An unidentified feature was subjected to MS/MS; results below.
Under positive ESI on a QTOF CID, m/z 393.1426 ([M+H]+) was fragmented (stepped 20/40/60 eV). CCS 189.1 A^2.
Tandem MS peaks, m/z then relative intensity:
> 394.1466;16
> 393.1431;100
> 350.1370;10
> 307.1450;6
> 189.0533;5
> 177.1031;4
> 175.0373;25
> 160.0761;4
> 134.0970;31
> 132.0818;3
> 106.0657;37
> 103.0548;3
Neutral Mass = 392.1348
Fragments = 350.1370 C19H19F3NO2+; 189.0533 C9H8F3O+; 175.0373 C8H6F3O+; 160.0761 C10H10NO+; 134.0970 C9H12N+
Neutral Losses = CHNO (isocyanic acid) to 350.1370
Formula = C20H19F3N2O3
Groups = amide; benzene ring; trifluoromethyl
Smiles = NC(=O)c1cccc2c1CCCN2C(=O)CCc1ccc(OC(F)(F)F)cc1
